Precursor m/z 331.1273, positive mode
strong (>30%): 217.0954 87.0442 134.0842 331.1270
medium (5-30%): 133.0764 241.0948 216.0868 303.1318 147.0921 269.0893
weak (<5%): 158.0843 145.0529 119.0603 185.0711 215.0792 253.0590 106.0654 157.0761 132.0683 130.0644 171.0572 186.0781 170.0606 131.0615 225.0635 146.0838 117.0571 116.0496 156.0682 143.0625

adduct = [M+H]+
formula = C15H17F3N2O3
smiles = O=C(C1COCCO1)N1CCN(CC(F)(F)F)c2ccccc21
instrument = Bruker timsTOF Pro 2
collision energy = stepped 20/40/60 eV
ccs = 165.5
